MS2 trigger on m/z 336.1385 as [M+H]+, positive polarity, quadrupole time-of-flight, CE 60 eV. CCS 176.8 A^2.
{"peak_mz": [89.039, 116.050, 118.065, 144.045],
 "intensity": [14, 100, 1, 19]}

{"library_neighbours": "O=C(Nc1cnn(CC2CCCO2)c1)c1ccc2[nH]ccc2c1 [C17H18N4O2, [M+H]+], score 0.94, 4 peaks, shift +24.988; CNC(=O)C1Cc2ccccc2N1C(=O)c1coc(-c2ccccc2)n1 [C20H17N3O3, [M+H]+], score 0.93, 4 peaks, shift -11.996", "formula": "C16H21N3O3S", "precursor_ion": "C16H22N3O3S+", "fragments": "144.045 C9H6NO+, 116.050 C8H6N+", "rdbe": "8", "name": "N-[(1-methanesulfonylpiperidin-4-yl)methyl]-1H-indole-7-carboxamide", "smiles": "CS(=O)(=O)N1CCC(CNC(=O)c2cccc3cc[nH]c23)CC1"}
